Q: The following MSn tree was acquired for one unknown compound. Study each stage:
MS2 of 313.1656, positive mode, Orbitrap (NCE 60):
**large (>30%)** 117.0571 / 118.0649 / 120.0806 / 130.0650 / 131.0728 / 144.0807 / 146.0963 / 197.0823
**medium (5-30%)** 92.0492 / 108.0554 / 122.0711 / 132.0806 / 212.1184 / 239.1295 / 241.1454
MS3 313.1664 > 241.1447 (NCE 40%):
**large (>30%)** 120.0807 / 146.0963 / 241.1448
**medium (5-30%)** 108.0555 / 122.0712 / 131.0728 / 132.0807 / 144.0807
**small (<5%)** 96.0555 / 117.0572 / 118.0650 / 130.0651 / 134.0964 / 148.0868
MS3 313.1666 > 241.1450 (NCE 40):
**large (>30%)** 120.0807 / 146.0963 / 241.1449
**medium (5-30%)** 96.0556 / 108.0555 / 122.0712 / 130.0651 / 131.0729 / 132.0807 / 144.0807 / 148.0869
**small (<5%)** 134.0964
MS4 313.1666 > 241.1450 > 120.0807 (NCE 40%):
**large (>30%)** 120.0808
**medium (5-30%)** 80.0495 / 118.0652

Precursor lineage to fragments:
C17H21N4O2+ -(C3H4O2)-> C14H17N4+ -(C6H7N3)-> C8H10N+
Adduct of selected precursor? [M+H]+. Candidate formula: C17H20N4O2. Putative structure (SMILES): CCOC(=O)c1nccc(N2CCCC(c3ccncc3)C2)n1.
